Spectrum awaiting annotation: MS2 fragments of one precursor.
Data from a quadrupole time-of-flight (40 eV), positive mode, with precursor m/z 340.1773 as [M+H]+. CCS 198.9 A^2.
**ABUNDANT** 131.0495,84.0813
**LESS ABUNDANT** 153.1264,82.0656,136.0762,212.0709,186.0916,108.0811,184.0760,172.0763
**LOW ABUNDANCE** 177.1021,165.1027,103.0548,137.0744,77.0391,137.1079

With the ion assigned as [M+H]+, the free molecule has mass 340.1773 - 1.0073 = 339.1700.
Of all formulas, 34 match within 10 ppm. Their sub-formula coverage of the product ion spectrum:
C18H21N5O2 +1.5 ppm, 99%
C15H22FN5O3 -1.9 ppm, 92%
C15H25N5O2S -8.5 ppm, 93%
C18H21N5O2 is favoured by the fragmentation data (+1.5 ppm; RDBE 11).
Explaining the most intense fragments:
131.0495 C9H7O+, loss of C9H15N5O
103.0548 C8H7+, loss of C10H15N5O2
84.0813 C5H10N+, loss of C13H12N4O2; tetrahydropyridinium (piperidine type)
82.0656 C5H8N+, loss of C13H14N4O2
Explained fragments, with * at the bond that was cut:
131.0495 *Cc1cc2ccccc2o1
84.0813 *C1CCNCC1
82.0656 *C1CCNCC1
The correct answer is N-[(1-benzofuran-2-yl)methyl]-5-methyl-1-(piperidin-4-yl)-1H-1,2,3-triazole-4-carboxamide, C18H21N5O2, SMILES Cc1c(C(=O)NCc2cc3ccccc3o2)nnn1C1CCNCC1.
